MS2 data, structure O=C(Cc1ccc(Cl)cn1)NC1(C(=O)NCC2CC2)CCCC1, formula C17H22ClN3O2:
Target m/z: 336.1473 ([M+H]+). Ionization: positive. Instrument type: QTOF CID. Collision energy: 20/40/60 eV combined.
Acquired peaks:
High (>30%):
84.081 [C5H10N+]	126.011 [C6H5ClN+]	237.079 [C12H14ClN2O+]	265.074 [C13H14ClN2O2+]
Mid (5-30%):
90.035 [C6H4N+]	154.006 [C7H5ClNO+]	183.149 [C10H19N2O+]
Low (<5%):
67.054 [C5H7+]
CCS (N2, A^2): 181.2
